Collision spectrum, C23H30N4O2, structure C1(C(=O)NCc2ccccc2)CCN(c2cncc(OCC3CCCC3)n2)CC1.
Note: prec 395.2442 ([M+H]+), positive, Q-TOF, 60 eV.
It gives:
No.	Product m/z	Abundance	Ion
1	82.0655	211	C5H8N+
2	84.0811	66	C5H10N+
3	91.0549	999	C7H7+
4	96.0566	182	C4H6N3+
5	122.0719	78	C6H8N3+
6	124.0514	993	C5H6N3O+
7	133.0765	76	C8H9N2+
8	150.0672	303	C7H8N3O+
9	150.1039	71	C8H12N3+
10	161.0715	58	C9H9N2O+
11	178.0982	528	C9H12N3O+
12	206.0928	207	C10H12N3O2+
